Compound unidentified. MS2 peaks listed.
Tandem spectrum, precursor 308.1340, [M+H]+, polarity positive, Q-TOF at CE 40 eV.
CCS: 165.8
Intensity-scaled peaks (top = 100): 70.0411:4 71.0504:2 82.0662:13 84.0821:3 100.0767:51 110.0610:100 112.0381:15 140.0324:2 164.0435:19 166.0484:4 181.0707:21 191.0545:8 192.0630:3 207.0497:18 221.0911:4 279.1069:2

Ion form [M+H]+; neutral M computed as 308.1340 - 1.0073 = 307.1267.
The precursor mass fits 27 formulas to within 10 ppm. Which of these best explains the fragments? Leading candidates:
C12H20F2N3O2P +2.0 ppm, 99%
C11H16F3N5O2 +3.6 ppm, 100%
C13H17N5O4 -4.3 ppm, 100%
C14H15F2N5O +7.3 ppm, 99%
Fragments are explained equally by C11H16F3N5O2 and C13H17N5O4; identified formula C11H16F3N5O2 (+3.6 ppm, RDBE 5).
Annotated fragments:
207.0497 C6H6F3N4O+, loss of C5H11NO
181.0707 C5H8F3N4+, loss of C6H9NO2
164.0435 C5H5F3N3+, loss of C6H12N2O2
112.0381 C5H6NO2+, loss of C6H11F3N4
100.0767 C5H10NO+, loss of C6H7F3N4O
Annotated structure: 3-hydroxy-N-[3,3,3-trifluoro-2-(1H-1,2,4-triazol-1-yl)propyl]piperidine-3-carboxamide (C11H16F3N5O2), C(F)(F)(F)C(CNC(=O)C1(O)CCCNC1)n1cncn1
